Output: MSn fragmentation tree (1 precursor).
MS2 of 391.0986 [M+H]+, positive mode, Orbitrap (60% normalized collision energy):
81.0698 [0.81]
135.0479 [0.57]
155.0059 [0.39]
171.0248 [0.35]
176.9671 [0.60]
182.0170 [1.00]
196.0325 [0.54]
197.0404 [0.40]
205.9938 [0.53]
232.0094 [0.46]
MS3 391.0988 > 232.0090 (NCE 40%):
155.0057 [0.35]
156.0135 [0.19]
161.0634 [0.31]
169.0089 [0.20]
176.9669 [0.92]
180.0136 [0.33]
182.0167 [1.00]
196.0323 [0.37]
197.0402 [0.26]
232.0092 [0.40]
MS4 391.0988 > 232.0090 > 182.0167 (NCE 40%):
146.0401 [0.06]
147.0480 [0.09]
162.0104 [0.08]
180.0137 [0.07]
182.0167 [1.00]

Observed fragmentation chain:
C17H22Cl2FN2O3+ -(C7H13NO3)-> C10H9Cl2FN+ -(CH3Cl)-> C9H6ClFN+
Formula: C17H21Cl2FN2O3
Smiles: C1COC(c2cc(F)c(Cl)cc2Cl)CN1C(=O)NC1CCC(O)CC1
